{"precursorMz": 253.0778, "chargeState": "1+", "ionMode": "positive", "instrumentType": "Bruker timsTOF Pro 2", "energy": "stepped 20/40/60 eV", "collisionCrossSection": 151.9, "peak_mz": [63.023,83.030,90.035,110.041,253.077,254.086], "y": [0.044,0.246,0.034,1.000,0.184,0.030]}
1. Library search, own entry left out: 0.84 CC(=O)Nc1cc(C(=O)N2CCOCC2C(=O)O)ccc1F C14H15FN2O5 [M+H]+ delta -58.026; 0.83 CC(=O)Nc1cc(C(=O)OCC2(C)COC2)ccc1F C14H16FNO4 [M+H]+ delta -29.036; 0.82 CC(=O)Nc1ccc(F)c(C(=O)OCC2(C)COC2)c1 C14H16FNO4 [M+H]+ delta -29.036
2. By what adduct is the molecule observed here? [M+H-H2O]+
3. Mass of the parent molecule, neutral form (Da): 270.0805
4. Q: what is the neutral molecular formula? C15H11FN2O2
5. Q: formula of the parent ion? C15H10FN2O+
6. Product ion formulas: 110.041 C6H5FN+, 63.023 C5H3+
7. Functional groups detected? amide; benzene ring; pyridine; furan; aryl fluoride
8. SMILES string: O=C(NCc1ncccc1F)c1coc2ccccc12
9. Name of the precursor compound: N-[(3-fluoropyridin-2-yl)methyl]-1-benzofuran-3-carboxamide
